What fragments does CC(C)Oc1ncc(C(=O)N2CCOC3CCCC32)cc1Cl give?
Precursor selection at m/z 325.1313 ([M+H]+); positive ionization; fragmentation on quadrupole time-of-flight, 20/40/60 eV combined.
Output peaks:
{"MZ": [67.0543,72.9841,99.9951,110.0964,126.0914,127.9903,128.1072,155.9853,198.0329,199.0302,200.0111,217.0381,283.0849,325.1317], "h": [4,19,5,5,3,27,37,100,9,4,10,4,58,56], "ann": ["C5H7+","","C4H3ClN+","C7H12N+","C7H12NO+","C5H3ClNO+","C7H14NO+","C6H3ClNO2+","","","","","C13H16ClN2O3+","C16H22ClN2O3+"]}
